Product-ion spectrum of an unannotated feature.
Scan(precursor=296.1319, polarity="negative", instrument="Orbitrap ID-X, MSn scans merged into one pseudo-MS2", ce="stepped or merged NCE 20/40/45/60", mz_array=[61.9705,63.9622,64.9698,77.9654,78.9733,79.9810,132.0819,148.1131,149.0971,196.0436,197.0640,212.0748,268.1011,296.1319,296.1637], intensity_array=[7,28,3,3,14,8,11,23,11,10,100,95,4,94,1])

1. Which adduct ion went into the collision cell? [M-H]-
2. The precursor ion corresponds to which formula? C15H22NO3S-
3. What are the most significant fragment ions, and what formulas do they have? 268.1011 C13H18NO3S-; 212.0748 C10H14NO2S-; 197.0640 C10H13O2S-; 196.0436 C9H10NO2S-; 79.9810 H2NO2S-; 78.9733 HNO2S-; 63.9622 O2S-; 61.9705 NOS-
4. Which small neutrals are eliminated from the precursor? C2H4 (ethylene) to 268.1011
5. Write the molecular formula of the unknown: C15H23NO3S
6. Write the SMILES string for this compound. c1cc(S(=O)(=O)NCC2(O)CCC2)ccc1C(C)(C)C
